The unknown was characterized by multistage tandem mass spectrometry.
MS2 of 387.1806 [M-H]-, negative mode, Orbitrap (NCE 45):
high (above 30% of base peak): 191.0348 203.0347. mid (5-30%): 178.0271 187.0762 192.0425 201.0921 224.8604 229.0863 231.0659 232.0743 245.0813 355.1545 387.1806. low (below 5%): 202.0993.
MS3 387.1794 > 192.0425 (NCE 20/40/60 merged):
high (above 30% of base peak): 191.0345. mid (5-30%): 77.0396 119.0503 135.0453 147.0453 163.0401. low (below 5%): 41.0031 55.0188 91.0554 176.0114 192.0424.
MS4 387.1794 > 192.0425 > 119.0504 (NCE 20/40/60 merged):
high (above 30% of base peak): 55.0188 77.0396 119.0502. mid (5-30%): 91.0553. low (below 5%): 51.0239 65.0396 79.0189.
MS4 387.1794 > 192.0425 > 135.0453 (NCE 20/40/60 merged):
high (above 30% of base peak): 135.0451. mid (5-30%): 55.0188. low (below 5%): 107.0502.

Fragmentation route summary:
C22H27O6- -(C12H19O2)-> C10H8O4- -(C2HO3)-> C8H7O-
C22H27O6- -(C12H19O2)-> C10H8O4- -(C2HO2)-> C8H7O2-
Formula	C22H28O6
Class	Terpene lactones
Smiles	C(C=C(C)CCC=C(C)CCC(=O)O)c1c(O)c2c(c(C)c1OC)COC2=O
Name	Mycophenolic acid IV
